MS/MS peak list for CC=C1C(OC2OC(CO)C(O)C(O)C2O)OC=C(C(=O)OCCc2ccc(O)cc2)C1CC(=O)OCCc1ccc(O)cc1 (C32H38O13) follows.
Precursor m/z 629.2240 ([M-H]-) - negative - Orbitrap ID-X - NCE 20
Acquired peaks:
m/z          rel. int.
207.066      55
259.096      71
397.128      100
467.168      71
